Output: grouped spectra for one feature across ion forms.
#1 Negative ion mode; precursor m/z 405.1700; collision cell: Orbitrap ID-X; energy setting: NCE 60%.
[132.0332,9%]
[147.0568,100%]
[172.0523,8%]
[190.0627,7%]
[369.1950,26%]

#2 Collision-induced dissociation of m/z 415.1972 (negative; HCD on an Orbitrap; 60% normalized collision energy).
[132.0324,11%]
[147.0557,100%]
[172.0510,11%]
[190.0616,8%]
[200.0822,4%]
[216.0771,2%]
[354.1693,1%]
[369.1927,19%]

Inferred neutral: 370.2006 from 405.1700 as [M+Cl]-; 370.1990 from 415.1972 as [M+HCOO]-
formula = C20H26N4O3
fragments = from the [M+Cl]- precursor, 369.1950 C20H25N4O3-; 190.0627 C9H8N3O2-; 172.0523 C9H6N3O-; 147.0568 C8H7N2O-
smiles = Cn1c(=O)[nH]c2ccc(C(=O)NC3CCN(C(=O)C4CCCCC4)C3)cc21
